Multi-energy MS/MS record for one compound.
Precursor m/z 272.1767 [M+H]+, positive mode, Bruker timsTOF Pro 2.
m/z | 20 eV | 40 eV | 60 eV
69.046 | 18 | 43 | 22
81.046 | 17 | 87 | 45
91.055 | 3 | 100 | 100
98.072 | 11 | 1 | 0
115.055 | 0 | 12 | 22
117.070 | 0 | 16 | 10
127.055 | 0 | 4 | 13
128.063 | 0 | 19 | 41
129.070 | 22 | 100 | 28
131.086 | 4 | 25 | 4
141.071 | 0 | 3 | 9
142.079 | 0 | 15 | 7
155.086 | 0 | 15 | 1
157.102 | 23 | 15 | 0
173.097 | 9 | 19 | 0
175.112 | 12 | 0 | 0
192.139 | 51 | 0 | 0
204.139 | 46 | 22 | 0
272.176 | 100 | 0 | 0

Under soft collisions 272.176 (C16H22N3O+) leads; under hard collisions 91.055 (C7H7+) leads.
{"fragments": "204.139 C13H18NO+; 192.139 C12H18NO+; 175.112 C12H15O+; 173.097 C12H13O+; 157.102 C12H13+; 155.086 C12H11+; 142.079 C11H10+; 131.086 C10H11+", "formula": "C16H21N3O", "name": "[(1H-imidazol-2-yl)methyl][(4-phenyloxan-4-yl)methyl]amine", "smiles": "c1ccccc1C1(CNCc2ncc[nH]2)CCOCC1"}
